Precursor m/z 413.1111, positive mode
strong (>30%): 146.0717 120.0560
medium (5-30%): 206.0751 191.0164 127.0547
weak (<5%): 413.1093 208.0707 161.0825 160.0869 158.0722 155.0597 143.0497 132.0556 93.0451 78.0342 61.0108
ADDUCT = [M+H]+
NEUTRAL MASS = 412.1028
CANDIDATE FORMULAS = C27H18ClFO (+1.9 ppm), C20H20N4O2S2 (+2.6 ppm), C19H24O6S2 (+5.8 ppm); 246 CHNOPSFCl formulas within 10 ppm
FORMULA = C20H20N4O2S2
GROUPS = sulfonamide, thioether, benzene ring, pyridine
SMILES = CSCCC(NS(=O)(=O)c1cccc2ccccc12)c1nnc2ccccn12
INSTRUMENT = Bruker timsTOF Pro 2
COLLISION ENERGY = 40 eV
CCS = 192.7
